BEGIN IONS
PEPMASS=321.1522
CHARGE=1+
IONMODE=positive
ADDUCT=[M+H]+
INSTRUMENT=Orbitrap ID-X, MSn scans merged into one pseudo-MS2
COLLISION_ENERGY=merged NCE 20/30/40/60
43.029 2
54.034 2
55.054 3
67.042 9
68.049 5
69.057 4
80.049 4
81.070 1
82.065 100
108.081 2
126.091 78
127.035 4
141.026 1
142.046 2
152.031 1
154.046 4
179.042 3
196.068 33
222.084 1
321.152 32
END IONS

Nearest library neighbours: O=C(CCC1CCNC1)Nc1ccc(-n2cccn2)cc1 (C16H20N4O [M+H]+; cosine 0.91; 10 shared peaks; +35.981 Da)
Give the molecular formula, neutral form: C16H18F2N4O
What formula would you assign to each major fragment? 196.068 C9H8F2N3+; 179.042 C9H5F2N2+; 126.091 C7H12NO+; 82.065 C5H8N+; 80.049 C5H6N+; 69.057 C4H7N+; 68.049 C4H6N+; 67.042 C4H5N+
Give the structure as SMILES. O=C(CCC1CCNC1)Nc1cc(-c2cc(F)cc(F)c2)[nH]n1
Compound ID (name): N-[5-(3,5-difluorophenyl)-1H-pyrazol-3-yl]-3-(pyrrolidin-3-yl)propanamide
